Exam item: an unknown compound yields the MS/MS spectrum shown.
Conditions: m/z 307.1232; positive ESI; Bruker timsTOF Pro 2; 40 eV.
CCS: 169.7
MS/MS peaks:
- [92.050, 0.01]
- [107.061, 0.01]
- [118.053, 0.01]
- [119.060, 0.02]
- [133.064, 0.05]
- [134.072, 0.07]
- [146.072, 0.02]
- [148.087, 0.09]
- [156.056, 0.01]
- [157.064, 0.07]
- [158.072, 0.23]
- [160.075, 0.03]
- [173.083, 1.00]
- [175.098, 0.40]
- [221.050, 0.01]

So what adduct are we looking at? [M+H]+. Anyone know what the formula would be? C14H18N4O2S. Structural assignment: c1nnc(-c2ccccc2NS(=O)(=O)CC2CCC2)n1C.
